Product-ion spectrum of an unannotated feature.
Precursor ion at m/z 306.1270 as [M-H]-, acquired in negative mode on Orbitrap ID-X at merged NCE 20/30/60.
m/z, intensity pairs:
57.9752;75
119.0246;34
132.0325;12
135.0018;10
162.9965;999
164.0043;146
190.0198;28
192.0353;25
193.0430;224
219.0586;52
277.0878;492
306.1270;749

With [M-H]- as the ion type, we get M = 306.1270 + 1.0073 = 307.1343.
How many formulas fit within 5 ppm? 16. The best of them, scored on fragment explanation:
C8H18FN9OS +1.2 ppm, 29%
C13H23FNO4P -1.9 ppm, 37%
C14H23ClFNO3 -2.5 ppm, 39%
C15H21N3O2S -3.8 ppm, 100%
C9H20F3N3O5 -4.0 ppm, 94%
C15H21N3O2S is favoured by the fragmentation data (-3.8 ppm; RDBE 7).
What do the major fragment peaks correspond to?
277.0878 C13H15N3O2S-, loss of C2H5
219.0586 C11H11N2OS-, loss of morpholine (C4H9NO)
193.0430 C9H9N2OS-, loss of C6H11NO
164.0043 C7H4N2OS-, loss of C8H16NO
162.9965 C7H3N2OS-, loss of C8H17NO
Spectrum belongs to Fabomotizole (C15H21N3O2S); structure given as CCOc1ccc2nc(SCCN3CCOCC3)[nH]c2c1.
